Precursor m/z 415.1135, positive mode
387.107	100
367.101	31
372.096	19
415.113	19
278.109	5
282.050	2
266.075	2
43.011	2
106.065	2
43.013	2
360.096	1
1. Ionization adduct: [M+H]+
2. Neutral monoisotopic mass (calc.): 414.1063
3. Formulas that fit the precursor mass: C22H15FN6S (-0.2 ppm), C16H29Cl2N2O2PS (-0.5 ppm), C17H22ClF3O6 (+1.3 ppm), C13H24ClN4O7P (-2.1 ppm), C14H27N2O6PS2 (+3.4 ppm); 119 CHNOPSFCl formulas within 5 ppm
4. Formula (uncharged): C22H15FN6S
5. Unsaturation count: 18
6. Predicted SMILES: Cc1ccc(-n2nnnc2-c2cnc(-c3cccs3)nc2-c2ccccc2F)cc1
7. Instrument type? Orbitrap ID-X
8. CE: 20% (normalized)
